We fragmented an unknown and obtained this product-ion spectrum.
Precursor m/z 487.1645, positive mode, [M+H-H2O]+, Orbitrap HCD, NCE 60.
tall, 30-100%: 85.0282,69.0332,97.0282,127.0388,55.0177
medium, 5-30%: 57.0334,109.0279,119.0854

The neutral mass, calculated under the [M+H-H2O]+ assumption, is 487.1645 + 17.0033 = 504.1678 Da.
Exam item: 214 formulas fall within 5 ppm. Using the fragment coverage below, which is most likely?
C27H28F3O4P +0.1 ppm, 100%
C23H28N4O7S -0.2 ppm, 100%
C15H24N10O10 +0.2 ppm, 100%
C24H34Cl2O7 -0.7 ppm, 100%
C18H32O16 -2.5 ppm, 100%
Coverage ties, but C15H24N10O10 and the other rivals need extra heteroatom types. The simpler C18H32O16 is right (-2.5 ppm; RDBE 3).
Can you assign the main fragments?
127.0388 C6H7O3+, loss of C12H24O12
97.0282 C5H5O2+, loss of C13H26O13
85.0282 C4H5O2+, loss of C14H26O13
69.0332 C4H5O+, loss of C14H26O14
55.0177 C3H3O+, loss of C15H28O14
Compound: Melezitose. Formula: C18H32O16. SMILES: OCC1OC(OC2C(O)C(CO)OC2(CO)OC2OC(CO)C(O)C(O)C2O)C(O)C(O)C1O.
